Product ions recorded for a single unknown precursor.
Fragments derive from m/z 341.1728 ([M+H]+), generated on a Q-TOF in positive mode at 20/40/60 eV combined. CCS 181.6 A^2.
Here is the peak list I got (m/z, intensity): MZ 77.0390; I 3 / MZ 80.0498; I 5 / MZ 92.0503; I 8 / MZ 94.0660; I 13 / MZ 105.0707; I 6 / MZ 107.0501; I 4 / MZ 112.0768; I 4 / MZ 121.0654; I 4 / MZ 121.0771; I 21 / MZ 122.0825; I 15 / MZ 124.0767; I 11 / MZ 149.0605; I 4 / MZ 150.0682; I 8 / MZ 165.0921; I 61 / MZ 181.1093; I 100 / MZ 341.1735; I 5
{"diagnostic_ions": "77.0390 = phenyl", "formula": "C17H20N6O2", "smiles": "COC1CN(Cc2nc(Cc3ccccc3)no2)CC1c1c[nH]nn1"}
